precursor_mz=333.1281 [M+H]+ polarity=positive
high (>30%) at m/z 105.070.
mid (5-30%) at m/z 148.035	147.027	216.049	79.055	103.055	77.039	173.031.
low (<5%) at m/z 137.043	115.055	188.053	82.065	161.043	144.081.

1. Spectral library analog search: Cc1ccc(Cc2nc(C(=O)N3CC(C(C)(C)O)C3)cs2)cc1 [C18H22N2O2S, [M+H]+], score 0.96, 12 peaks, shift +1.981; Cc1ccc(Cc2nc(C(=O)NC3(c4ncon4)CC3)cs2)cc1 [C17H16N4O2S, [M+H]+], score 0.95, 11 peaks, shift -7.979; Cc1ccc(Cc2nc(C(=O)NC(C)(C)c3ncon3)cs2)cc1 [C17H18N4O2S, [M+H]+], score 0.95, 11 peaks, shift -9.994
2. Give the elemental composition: C17H20N2O3S
3. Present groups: amide; alcohol; benzene ring; pyrrolidine; thiazole
4. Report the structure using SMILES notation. Cc1ccc(Cc2nc(C(=O)N3CCC(O)(CO)C3)cs2)cc1
5. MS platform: Bruker timsTOF Pro 2
6. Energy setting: 60 eV
7. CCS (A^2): 182.9
